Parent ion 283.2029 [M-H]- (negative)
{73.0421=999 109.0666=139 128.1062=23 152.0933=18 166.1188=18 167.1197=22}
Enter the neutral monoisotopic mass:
284.2100
Which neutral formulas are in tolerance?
C15H28N2O3 (+0.6 ppm), C8H25FN8O2 (+6.1 ppm), C13H25FN6 (-8.1 ppm), C15H28F4 (-8.9 ppm), C13H27F3N2O (+9.2 ppm)
Molecular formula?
C15H28N2O3
Anyone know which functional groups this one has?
amide; alcohol
Structure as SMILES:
CC(C)(C)CC(=O)NCC(=O)NC1CCCCC1CO
Which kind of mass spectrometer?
Bruker timsTOF Pro 2
Which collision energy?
60 eV
CCS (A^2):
177.4
